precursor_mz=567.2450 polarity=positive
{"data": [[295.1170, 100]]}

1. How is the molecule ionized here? [2M+Na]+
2. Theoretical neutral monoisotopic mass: 272.1273
3. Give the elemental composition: C14H16N4O2
4. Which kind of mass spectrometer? Bruker timsTOF Pro 2
5. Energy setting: 20 eV
6. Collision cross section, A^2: 230.6
